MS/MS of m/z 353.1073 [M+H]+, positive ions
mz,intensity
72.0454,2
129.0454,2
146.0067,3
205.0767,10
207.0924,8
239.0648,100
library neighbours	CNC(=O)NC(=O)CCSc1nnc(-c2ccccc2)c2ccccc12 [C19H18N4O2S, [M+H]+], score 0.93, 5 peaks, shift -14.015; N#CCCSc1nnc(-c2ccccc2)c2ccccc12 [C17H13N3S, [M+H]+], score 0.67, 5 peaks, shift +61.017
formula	C18H16N4O2S
smiles	NC(=O)NC(=O)CCSc1nnc(-c2ccccc2)c2ccccc12
instrument	Bruker timsTOF Pro 2
collision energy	40 eV
